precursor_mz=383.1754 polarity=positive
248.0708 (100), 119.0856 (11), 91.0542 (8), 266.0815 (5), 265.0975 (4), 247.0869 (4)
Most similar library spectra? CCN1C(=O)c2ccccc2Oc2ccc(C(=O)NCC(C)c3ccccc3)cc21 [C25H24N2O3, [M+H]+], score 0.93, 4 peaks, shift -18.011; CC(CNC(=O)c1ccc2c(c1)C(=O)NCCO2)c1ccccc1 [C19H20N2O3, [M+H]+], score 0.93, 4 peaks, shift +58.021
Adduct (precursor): [M+H]+
Which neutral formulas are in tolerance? C25H22N2O2 (0.0 ppm), C23H27O3P (-4.3 ppm), C14H24F2N4O6 (+4.5 ppm); 46 CHNOPSFCl formulas within 5 ppm
Candidate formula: C25H22N2O2
Assign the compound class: Organoheterocyclic compounds / Quinolines and derivatives
Which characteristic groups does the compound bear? amide, benzene ring, pyridine
Predicted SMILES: CCC(NC(=O)c1c(O)c(-c2ccccc2)nc2ccccc12)c1ccccc1
Instrument: Orbitrap ID-X
Energy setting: 30% (normalized)
